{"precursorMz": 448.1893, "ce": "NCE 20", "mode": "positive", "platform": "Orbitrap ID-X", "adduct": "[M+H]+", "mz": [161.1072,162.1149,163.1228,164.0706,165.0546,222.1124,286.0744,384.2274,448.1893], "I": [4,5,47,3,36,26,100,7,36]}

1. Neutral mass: 447.1828
2. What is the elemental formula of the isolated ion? C22H30N3O5S+
3. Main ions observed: 286.0744 C12H16NO5S+; 222.1124 C12H16NO3+; 165.0546 C9H9O3+; 164.0706 C9H10NO2+; 163.1228 C10H15N2+; 162.1149 C10H14N2+; 161.1072 C10H13N2+
4. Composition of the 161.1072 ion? C10H13N2+
5. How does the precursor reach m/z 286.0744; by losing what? C10H14N2
6. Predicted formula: C22H29N3O5S
7. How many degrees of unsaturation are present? 10
8. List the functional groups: amide, methoxy, aniline nitrogen, sulfonamide, benzene ring, piperazine
9. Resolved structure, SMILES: COc1cc(OC)cc(C(=O)NCCCS(=O)(=O)N2CCN(c3ccccc3)CC2)c1
